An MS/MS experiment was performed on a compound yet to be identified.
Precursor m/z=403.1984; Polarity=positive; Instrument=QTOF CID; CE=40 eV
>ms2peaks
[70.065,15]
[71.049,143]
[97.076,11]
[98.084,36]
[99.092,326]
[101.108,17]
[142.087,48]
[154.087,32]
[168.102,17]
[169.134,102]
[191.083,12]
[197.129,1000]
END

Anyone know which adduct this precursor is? [M+H]+
What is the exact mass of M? 402.1903
Formula, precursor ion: C20H27N4O5+
Which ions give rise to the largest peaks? 197.129 C10H17N2O2+; 169.134 C9H17N2O+; 154.087 C8H12NO2+; 142.087 C7H12NO2+; 99.092 C5H11N2+; 98.084 C5H10N2+; 71.049 C4H7O+
Which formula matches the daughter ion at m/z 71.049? C4H7O+
Which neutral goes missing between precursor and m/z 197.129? C10H10N2O3
What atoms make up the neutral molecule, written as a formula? C20H26N4O5
What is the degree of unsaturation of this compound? 10
Structural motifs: amide, methoxy, tertiary amine, benzene ring, piperazine
Record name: 1-({3-[(4-methoxyphenoxy)methyl]-1,2,4-oxadiazol-5-yl}methyl)-4-(oxolane-2-carbonyl)piperazine
Connectivity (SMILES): C1CN(Cc2nc(COc3ccc(OC)cc3)no2)CCN1C(=O)C1CCCO1
